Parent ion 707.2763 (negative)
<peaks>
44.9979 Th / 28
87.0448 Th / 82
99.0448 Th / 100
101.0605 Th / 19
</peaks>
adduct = [M+HCOO]-
neutral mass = 662.2786
formula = C30H46O16
precursor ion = C31H47O18-
class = Saccharolipids
smiles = CC=C(C)C(=O)OC1C(OC2(COC(=O)CC(C)C)OC(COC(=O)C(C)C)C(OC(C)=O)C2O)OC(COC(C)=O)C(O)C1O
instrument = Orbitrap ID-X
collision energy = NCE 15%
